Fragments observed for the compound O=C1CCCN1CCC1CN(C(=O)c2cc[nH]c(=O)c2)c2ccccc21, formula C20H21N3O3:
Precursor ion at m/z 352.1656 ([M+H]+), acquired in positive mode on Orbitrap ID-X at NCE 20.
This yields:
tall (>30%): [352.1654]
medium (5-30%): [98.0598 213.1387]
short (<5%): [122.0234 267.1128]
